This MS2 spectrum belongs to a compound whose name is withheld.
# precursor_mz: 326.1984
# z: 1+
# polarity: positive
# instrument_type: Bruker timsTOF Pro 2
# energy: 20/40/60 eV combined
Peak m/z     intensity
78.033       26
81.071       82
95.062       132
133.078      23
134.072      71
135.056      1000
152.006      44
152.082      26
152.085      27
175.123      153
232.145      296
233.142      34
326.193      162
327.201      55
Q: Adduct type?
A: [M+H]+
Q: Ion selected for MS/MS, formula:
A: C18H24N5O+
Q: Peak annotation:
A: 232.145 C13H18N3O+; 175.123 C11H15N2+; 135.056 C7H7N2O+; 95.062 C5H7N2+; 81.071 C6H9+
Q: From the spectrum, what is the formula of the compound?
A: C18H23N5O
Q: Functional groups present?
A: amide; aniline nitrogen; pyridine; pyrazole
Q: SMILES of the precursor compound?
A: O=C(NC1CCC(Nc2ccccn2)CC1)c1cc2n(n1)CCC2
